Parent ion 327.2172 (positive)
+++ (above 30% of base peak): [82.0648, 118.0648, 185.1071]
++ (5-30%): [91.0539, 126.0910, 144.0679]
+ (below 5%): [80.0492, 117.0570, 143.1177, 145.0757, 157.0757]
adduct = [M+H]+
neutral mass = 326.2107
formula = C19H26N4O
rdbe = 9
groups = amide; secondary amine; benzene ring; pyrrolidine; imidazole
smiles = CCC(NC(=O)CCC1CCNC1)c1ncc(-c2ccccc2)[nH]1
instrument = Orbitrap ID-X
collision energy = NCE 60%
